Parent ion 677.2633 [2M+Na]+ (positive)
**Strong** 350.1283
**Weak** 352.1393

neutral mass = 327.1383
formula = C18H18FN3O2
precursor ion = C36H36F2N6NaO4+
instrument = Bruker timsTOF Pro 2
collision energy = stepped 20/40/60 eV
ccs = 257.4
